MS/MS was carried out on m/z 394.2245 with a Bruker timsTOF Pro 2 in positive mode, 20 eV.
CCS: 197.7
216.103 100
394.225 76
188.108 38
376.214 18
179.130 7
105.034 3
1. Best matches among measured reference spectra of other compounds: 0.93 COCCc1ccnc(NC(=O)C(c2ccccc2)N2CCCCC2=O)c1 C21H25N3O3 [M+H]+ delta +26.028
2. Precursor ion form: [M+H]+
3. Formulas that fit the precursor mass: C15H32F4N3O2P (+1.0 ppm), C22H27N5O2 (+1.9 ppm), C18H35NO6S (-3.3 ppm), C15H32FN7S2 (+7.0 ppm), C16H32FN5O3S (-9.6 ppm); 45 CHNOPSFCl formulas within 10 ppm
4. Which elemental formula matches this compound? C22H27N5O2
5. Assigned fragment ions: 376.214 C22H26N5O+; 216.103 C13H14NO2+; 188.108 C12H14NO+
6. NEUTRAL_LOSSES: H2O (water) to 376.214
7. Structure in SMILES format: c1cccc(C(=O)N2CCCCC2C(=O)NCc2nnc(C3CC3)n2C2CC2)c1
